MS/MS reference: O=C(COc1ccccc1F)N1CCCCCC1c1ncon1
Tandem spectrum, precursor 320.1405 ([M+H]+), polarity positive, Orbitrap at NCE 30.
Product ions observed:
strong	98.096 [C6H12N+], 222.129 [C13H17FNO+], 250.124 [C14H17FNO2+]
medium	111.104 [C7H13N+], 125.040 [C7H6FO+], 168.113 [C8H14N3O+], 180.113 [C9H14N3O+]
weak	95.060 [C5H7N2+], 96.081 [C6H10N+], 97.045 [C6H6F+], 110.096 [C7H12N+], 123.092 [C7H11N2+], 320.141 [C16H19FN3O3+]
